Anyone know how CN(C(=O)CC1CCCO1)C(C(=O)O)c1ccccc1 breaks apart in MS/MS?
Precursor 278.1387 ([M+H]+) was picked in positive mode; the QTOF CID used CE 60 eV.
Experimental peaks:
71.0497(23) = C4H7O+;77.0393(51) = C6H5+;79.0549(100) = C6H7+;107.0496(34) = C7H7O+;120.0815(14) = C8H10N+;135.0449(6) = C8H7O2+
CCS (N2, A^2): 162.9
